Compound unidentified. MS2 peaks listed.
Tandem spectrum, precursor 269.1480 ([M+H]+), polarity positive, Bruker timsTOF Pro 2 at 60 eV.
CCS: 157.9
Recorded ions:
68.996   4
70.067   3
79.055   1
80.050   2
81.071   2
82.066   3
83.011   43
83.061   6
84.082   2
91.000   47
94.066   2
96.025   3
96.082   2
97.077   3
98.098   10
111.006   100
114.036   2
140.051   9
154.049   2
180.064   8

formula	C11H19F3N2O2
smiles	CC(C)(O)CN1CCN(C(=O)CC(F)(F)F)CC1
